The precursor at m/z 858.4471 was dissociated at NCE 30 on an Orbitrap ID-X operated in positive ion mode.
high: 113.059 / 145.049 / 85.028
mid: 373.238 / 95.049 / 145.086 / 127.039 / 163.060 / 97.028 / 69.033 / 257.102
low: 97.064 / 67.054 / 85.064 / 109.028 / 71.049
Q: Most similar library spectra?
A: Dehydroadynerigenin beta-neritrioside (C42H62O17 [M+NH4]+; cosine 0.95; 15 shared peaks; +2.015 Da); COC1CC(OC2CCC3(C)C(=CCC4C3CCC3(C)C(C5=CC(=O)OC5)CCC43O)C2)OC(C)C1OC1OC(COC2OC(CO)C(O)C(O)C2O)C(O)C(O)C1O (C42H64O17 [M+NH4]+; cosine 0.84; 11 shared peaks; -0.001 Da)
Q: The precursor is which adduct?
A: [M+NH4]+
Q: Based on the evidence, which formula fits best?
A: C42H64O17
Q: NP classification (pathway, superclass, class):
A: Terpenoids > Steroids
Q: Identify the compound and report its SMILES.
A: COC1CC(OC2CCC3(C)C(CCC45CCC(C6=CC(=O)OC6)C(C)(CCC43)C5=O)C2)OC(C)C1OC1OC(COC2OC(CO)C(O)C(O)C2O)C(O)C(O)C1O
Q: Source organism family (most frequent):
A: Apocynaceae
